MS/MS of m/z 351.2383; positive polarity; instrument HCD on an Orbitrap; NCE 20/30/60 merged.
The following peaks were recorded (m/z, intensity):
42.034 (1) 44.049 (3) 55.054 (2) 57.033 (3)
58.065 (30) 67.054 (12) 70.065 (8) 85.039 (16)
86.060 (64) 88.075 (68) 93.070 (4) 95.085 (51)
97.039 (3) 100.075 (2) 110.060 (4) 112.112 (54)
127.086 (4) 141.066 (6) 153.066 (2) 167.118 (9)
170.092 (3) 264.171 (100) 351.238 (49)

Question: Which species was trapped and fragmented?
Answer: [M+H]+
Question: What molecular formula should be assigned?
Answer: C18H30N4O3
Question: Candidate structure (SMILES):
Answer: CCc1onc(C)c1NC(=O)NCC1(N2CCOCC2)CCCCC1
